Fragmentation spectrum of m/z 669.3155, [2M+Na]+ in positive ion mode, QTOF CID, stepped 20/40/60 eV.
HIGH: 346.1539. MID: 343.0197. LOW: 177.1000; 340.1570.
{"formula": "C19H21N3O2", "smiles": "c1cccc(C)c1C1C(=O)NCCN1Cc1cccc(C(N)=O)c1"}
